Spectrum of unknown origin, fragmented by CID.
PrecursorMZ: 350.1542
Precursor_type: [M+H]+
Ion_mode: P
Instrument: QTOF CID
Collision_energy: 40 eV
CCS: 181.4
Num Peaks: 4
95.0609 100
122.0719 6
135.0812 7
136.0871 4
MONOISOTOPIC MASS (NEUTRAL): 349.1460. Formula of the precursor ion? C17H24N3O3S+. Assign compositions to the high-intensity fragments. 136.0871 C7H10N3+; 135.0812 C9H11O+; 122.0719 C6H8N3+; 95.0609 C5H7N2+. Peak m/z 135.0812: C9H11O+. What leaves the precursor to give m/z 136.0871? C10H14O3S. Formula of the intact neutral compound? C17H23N3O3S. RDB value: 8. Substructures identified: methoxy; sulfonamide; benzene ring; imidazole. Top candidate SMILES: c1(C)cc(S(=O)(=O)N(Cc2nccn2C)C2CC2)c(C)cc1OC.
